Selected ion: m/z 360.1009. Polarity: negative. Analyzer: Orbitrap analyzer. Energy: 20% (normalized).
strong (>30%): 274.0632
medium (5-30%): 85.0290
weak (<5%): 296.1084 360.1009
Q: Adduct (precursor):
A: [M-H]-
Q: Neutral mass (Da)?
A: 361.1081
Q: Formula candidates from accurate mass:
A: C19H20ClNO4 (+0.3 ppm), C18H20NO5P (+0.7 ppm), C13H15N9O2S (+3.4 ppm), C14H29Cl2NOS2 (+3.9 ppm); 46 CHNOPSFCl formulas within 5 ppm
Q: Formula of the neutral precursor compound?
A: C19H20ClNO4
Q: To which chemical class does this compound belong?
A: Benzenoids > Benzene and substituted derivatives > Phenoxyacetic acid derivatives
Q: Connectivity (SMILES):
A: c1(CCNC(=O)c2ccc(Cl)cc2)ccc(OC(C)(C)C(=O)O)cc1
Q: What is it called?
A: bezafibrate
